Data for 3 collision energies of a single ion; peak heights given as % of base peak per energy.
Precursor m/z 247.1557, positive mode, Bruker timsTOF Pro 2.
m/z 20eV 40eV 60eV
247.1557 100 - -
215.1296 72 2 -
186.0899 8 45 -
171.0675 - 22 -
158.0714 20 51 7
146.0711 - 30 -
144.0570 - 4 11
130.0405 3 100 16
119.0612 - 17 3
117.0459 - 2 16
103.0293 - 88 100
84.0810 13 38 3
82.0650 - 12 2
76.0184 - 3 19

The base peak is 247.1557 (C13H19N4O+) when the collision energy is low and 103.0293 (C6H3N2+) when it is high.
{"adduct": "[M+H]+", "fragments": "215.1296 C12H15N4+; 171.0675 C9H7N4+; 158.0714 C9H8N3+; 146.0711 C8H8N3+; 144.0570 C8H6N3+; 130.0405 C7H4N3+; 119.0612 C7H7N2+; 117.0459 C7H5N2+", "formula": "C13H18N4O", "smiles": "C(#N)c1ccc(N2CCN(CCOC)CC2)cn1"}
